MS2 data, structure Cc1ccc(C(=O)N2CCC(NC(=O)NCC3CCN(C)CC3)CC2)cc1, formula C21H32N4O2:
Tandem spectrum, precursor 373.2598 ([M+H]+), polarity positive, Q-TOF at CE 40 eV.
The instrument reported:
91.055 | 0.023 <C7H7+>
112.113 | 0.149 <C7H14N+>
119.049 | 0.170 <C8H7O+>
155.119 | 1.000 <C8H15N2O+>
